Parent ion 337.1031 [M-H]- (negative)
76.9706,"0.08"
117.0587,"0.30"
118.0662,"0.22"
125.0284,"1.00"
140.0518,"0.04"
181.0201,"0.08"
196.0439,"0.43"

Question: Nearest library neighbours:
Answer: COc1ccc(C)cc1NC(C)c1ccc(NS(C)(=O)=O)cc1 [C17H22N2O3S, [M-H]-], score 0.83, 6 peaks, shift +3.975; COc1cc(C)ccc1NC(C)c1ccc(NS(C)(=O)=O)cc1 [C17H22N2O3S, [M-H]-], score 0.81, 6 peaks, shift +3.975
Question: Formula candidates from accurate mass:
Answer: C16H19FN2O3S (+1.0 ppm), C15H18N2O7 (-3.0 ppm), C9H20F2N2O9 (-9.8 ppm); 80 CHNOPSFCl formulas within 10 ppm
Question: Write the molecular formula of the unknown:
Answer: C16H19FN2O3S
Question: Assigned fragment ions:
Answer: 196.0439 C9H10NO2S-, 118.0662 C8H8N-, 117.0587 C8H7N-
Question: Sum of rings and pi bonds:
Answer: 8
Question: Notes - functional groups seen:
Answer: methoxy, aniline nitrogen, sulfonamide, benzene ring, aryl fluoride
Question: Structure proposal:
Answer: c1cc(OC)c(NC(C)c2ccc(NS(C)(=O)=O)cc2)cc1F
Question: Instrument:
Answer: Bruker timsTOF Pro 2
Question: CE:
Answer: 40 eV
Question: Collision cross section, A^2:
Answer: 186.0
